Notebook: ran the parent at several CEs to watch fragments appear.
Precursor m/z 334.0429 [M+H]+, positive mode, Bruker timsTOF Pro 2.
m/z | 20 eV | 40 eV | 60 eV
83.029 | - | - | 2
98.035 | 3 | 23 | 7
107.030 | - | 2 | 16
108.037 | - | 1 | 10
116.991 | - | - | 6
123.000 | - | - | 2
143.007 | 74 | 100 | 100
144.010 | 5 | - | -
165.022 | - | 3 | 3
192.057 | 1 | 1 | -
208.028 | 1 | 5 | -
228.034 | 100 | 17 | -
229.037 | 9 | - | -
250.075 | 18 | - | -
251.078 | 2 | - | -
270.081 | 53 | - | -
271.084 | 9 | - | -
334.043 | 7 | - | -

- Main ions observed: 143.007 C7H5ClF+, 108.037 C7H5F+, 107.030 C7H4F+, 98.035 C3H4N3O+
- Best-fit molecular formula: C12H13ClFN3O3S
- Suggested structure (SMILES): CCCn1c(O)nnc1S(=O)(=O)Cc1ccc(F)cc1Cl
